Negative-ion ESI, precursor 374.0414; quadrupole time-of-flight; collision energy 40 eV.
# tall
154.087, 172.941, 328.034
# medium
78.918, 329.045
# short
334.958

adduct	[M+HCOO]-
formula	C14H17BrFNO2
fragments	328.034 C14H16BrFNO2-; 172.941 C6H3BrF-; 154.087 C8H12NO2-; 78.918 Br-
smiles	CC1(O)CCC(NC(=O)c2ccc(Br)c(F)c2)CC1
